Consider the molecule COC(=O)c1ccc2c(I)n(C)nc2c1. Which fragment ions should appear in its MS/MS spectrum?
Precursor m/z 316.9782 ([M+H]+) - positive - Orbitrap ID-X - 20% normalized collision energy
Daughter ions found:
Tall: 316.9776 [C10H10IN2O2+]
Medium: 190.0735 [C10H10N2O2+] 288.9467 [C8H6IN2O2+]
Short: 159.0551 [C9H7N2O+]
